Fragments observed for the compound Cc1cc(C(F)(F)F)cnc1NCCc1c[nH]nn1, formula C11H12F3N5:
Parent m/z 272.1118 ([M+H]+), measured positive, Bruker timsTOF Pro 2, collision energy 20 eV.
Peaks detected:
up to 5% at m/z 96.0565 [C4H6N3+] 68.0505.
5 to 30% at m/z 224.1000.
over 30% at m/z 272.1125 [C11H13F3N5+] 244.1064 227.0796 189.0640 [C8H8F3N2+] 177.0639 [C7H8F3N2+].
Collision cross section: 157.8
